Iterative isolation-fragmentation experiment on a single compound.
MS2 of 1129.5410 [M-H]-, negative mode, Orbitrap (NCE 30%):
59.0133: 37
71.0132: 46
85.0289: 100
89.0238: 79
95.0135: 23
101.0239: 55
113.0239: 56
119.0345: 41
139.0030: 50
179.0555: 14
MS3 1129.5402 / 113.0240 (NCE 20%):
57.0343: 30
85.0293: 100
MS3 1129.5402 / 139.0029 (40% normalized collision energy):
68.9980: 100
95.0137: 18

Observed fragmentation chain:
C55H85O24-, minus C50H80O21 gives C5H5O3-
What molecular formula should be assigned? C55H86O24
How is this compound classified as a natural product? Terpenoids > Triterpenoids
Give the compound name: beta-Escin
What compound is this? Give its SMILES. CC=C(C)C(=O)OC1C(OC(C)=O)C2(CO)C(O)CC3(C)C(=CCC4C5(C)CCC(OC6OC(C(=O)O)C(OC7OC(CO)C(O)C(O)C7O)C(O)C6OC6OC(CO)C(O)C(O)C6O)C(C)(CO)C5CCC43C)C2CC1(C)C
